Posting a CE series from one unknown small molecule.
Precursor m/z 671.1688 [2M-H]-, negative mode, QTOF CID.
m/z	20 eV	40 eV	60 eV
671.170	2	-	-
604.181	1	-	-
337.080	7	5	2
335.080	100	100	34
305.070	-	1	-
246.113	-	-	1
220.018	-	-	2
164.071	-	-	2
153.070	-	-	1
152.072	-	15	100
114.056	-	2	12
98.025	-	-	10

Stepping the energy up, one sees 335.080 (C16H16ClN2O4-) lose its lead to 152.072 (C8H10NO2-).
{"fragments": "335.080 C16H16ClN2O4-; 152.072 C8H10NO2-; 114.056 C5H8NO2-; 98.025 C4H4NO2-", "formula": "C16H17ClN2O4", "smiles": "O=C(O)C1CCN(C(=O)C2CC(=O)N(c3ccc(Cl)cc3)C2)C1", "name": "1-[1-(4-chlorophenyl)-5-oxopyrrolidine-3-carbonyl]pyrrolidine-3-carboxylic acid"}
